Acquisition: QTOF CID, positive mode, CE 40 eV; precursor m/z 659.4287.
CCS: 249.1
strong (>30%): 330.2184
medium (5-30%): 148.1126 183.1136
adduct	[2M+H]+
neutral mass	329.2103
formula	C19H27N3O2
smiles	Cc1cc(C)c(N2CC(C(=O)N3CCCC(N)C3)CC2=O)c(C)c1
